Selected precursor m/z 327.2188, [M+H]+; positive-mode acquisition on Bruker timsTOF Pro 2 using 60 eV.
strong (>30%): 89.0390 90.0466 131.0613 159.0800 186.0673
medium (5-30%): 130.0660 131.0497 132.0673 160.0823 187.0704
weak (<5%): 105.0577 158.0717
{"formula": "C19H26N4O", "smiles": "CC(C)C1CCCN(C(=O)Cc2ccc(-n3cnnc3)cc2)CC1", "name": "1-[4-(propan-2-yl)azepan-1-yl]-2-[4-(4H-1,2,4-triazol-4-yl)phenyl]ethan-1-one"}
